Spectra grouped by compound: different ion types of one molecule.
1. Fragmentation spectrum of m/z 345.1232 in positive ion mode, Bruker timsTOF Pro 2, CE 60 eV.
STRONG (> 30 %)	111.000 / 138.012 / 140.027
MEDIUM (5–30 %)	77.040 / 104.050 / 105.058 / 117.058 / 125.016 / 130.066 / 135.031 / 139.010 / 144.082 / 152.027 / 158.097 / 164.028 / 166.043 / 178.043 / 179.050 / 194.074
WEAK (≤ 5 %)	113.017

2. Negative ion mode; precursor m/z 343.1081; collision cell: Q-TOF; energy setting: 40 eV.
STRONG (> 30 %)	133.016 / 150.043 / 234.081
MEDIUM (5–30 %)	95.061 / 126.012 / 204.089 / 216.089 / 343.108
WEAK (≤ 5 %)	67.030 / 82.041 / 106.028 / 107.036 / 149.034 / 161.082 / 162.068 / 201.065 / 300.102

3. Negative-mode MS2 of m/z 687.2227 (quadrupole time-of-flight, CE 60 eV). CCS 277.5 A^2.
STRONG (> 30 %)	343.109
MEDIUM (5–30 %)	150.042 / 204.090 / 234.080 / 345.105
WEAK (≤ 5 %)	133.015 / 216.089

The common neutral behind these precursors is 344.1159 from 345.1232 as [M+H]+, 344.1154 from 343.1081 as [M-H]-, 344.1150 from 687.2227 as [2M-H]-.
Anyone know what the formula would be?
C16H17ClN6O
Note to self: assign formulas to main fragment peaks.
from the [M-H]- precursor, 216.089 C10H10N5O-, 204.089 C9H10N5O-, 150.043 C5H4N5O-, 133.016 C5HN4O-, 126.012 C6H5ClN-
Structure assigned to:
6-{[1-(4-chlorophenyl)piperidin-4-yl]amino}-1H,4H,7H-pyrazolo[3,4-d]pyrimidin-4-one
Give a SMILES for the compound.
O=c1nc(NC2CCN(c3ccc(Cl)cc3)CC2)[nH]c2[nH]ncc12
